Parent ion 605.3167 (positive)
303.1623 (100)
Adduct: [2M+H]+
Formula: C16H19FN4O
Instrument: Bruker timsTOF Pro 2
Collision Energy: 20 eV
Ccs: 250.2
